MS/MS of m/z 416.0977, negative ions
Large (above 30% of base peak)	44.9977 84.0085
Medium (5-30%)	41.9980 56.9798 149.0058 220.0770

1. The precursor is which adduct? [M+HCOO]-
2. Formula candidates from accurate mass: C20H18FNO3S (+1.0 ppm), C12H22FN3O5S2 (+2.7 ppm), C15H19ClFN5OS (+3.3 ppm), C12H22NO10P (+3.7 ppm); 59 CHNOPSFCl formulas within 5 ppm
3. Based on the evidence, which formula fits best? C20H18FNO3S
4. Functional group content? amide, alcohol, benzene ring, furan, thiophene, aryl fluoride
5. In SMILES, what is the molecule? O=C(NCC(O)c1ccc(-c2ccco2)s1)C1(c2ccc(F)cc2)CC1
6. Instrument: Orbitrap ID-X
7. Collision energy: 60% (normalized)
